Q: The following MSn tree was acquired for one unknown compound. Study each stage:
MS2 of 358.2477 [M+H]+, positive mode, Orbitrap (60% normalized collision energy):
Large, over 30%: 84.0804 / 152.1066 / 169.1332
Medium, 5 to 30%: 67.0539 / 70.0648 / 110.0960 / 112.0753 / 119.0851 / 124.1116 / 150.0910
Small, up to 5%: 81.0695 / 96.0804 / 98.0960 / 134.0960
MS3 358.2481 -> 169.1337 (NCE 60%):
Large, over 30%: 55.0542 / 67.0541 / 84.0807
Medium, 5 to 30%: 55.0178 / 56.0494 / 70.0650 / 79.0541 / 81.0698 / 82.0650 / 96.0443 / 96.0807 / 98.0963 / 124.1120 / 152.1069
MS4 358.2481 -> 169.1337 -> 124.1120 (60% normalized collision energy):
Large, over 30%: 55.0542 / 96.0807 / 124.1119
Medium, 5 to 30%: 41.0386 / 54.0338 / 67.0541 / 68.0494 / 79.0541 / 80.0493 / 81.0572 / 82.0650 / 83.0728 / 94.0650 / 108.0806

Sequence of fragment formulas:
C21H32N3O2+ -(C12H15NO)-> C9H17N2O+ -(CH3NO)-> C8H14N+
Q: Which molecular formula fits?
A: C21H31N3O2
Q: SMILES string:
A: Cc1cc(C)cc(CC(C)NC(=O)N2CCCCC2C2CNC(=O)C2)c1
